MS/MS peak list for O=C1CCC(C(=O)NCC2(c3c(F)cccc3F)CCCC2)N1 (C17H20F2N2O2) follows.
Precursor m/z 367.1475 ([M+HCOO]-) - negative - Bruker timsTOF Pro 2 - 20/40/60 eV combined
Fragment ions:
# intense (above 30% of base peak)
190.104 [C12H13FN-] / 301.136 [C17H18FN2O2-]
# moderate (5-30%)
82.030 [C4H4NO-]
# faint (below 5%)
110.024 [C5H4NO2-]
CCS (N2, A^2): 179.4
